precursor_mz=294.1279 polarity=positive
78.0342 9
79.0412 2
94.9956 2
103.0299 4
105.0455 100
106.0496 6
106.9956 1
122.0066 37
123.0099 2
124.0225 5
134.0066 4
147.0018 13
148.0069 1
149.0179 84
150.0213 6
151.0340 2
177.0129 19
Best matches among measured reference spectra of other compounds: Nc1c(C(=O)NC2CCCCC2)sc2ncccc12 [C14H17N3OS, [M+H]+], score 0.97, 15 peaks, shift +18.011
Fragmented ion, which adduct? [M+H]+
What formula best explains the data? C14H19N3O2S
Parent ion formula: C14H20N3O2S+
Structure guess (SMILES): CC(C)C(CCO)NC(=O)c1sc2ncccc2c1N
Which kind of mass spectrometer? Bruker timsTOF Pro 2
Which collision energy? 60 eV
